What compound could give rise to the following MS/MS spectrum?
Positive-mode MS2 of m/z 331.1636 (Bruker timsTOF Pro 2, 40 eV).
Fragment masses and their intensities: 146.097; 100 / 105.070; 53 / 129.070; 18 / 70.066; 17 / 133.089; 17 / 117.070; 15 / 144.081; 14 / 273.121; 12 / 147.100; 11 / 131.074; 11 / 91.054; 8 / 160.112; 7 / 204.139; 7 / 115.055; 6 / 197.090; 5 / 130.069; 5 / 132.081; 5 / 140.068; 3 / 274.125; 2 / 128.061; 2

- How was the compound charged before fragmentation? [M+H]+
- Predicted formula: C16H21F3N2O2
- Give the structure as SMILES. CC1COC(c2ccccc2)C(C)N1CC(=O)NCC(F)(F)F
